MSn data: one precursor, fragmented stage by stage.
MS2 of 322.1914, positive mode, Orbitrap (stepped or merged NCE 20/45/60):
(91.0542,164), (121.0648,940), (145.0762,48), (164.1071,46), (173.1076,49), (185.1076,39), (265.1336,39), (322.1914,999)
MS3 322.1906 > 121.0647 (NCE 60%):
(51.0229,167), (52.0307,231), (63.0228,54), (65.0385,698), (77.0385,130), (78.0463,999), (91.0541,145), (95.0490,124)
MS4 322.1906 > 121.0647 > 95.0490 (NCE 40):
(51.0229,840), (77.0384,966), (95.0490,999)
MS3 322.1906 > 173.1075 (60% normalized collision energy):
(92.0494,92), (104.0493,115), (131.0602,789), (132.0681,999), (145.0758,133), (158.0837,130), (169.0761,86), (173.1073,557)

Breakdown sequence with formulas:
C20H24N3O+ -(C12H15N3)-> C8H9O+ -(C2H2)-> C6H7O+
C20H24N3O+ -(C9H11NO)-> C11H13N2+
{"adduct": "[M+H]+", "formula": "C20H23N3O", "smiles": "COc1ccc(CN2CCCC(c3nc4ccccc4[nH]3)C2)cc1"}
